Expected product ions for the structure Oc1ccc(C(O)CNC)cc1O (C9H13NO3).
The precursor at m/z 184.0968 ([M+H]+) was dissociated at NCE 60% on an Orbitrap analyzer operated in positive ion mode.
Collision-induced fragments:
strong (>30%): 42.034 57.057 79.054 91.054 95.049 107.049 123.044
